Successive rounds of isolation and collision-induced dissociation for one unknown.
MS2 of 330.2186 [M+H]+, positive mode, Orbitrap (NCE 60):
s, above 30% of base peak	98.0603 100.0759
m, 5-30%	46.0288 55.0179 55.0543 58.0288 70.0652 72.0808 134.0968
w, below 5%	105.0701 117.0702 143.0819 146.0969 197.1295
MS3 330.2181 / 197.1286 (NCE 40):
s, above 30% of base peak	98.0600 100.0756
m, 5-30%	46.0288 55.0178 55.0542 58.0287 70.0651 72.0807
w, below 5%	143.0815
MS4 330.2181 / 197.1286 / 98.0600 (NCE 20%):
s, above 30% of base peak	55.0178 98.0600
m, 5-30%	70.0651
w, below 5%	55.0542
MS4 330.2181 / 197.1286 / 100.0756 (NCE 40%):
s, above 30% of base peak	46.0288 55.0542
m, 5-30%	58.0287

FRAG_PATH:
C19H28N3O2+, minus C9H11N gives C10H17N2O2+, minus C5H9NO gives C5H8NO+
C19H28N3O2+, minus C9H11N gives C10H17N2O2+, minus C5H7NO gives C5H10NO+
- So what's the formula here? C19H27N3O2
- Proposed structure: N(CC(CC)N1CCc2ccccc2C1)C(=O)C1CCCC(=O)N1
